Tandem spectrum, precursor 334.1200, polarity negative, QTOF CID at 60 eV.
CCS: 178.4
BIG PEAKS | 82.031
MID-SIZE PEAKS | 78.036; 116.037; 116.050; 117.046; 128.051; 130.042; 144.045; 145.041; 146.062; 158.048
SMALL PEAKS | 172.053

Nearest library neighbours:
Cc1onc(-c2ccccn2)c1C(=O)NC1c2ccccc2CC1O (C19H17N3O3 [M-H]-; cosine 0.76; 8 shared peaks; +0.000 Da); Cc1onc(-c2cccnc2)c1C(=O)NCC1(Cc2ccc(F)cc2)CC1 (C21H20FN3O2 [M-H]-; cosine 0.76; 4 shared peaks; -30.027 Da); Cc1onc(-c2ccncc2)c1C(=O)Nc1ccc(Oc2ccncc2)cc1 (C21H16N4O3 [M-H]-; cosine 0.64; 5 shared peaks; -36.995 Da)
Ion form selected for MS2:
[M-H]-
Formulas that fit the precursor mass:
C19H17N3O3 (+0.9 ppm), C11H18F5N3O3 (+1.3 ppm), C17H19F2N3S (+1.5 ppm), C13H18N7O2P (+3.9 ppm), C16H27Cl2NS (+9.4 ppm); 60 CHNOPSFCl formulas within 10 ppm
What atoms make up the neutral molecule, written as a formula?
C19H17N3O3
Which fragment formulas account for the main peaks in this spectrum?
158.048 C9H6N2O-; 146.062 C9H8NO-; 145.041 C8H5N2O-; 144.045 C9H6NO-; 117.046 C7H5N2-; 116.050 C8H6N-; 82.031 C4H4NO-; 78.036 C5H4N-
Suggested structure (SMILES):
Cc1onc(-c2cccnc2)c1C(=O)NC1c2ccccc2CC1O
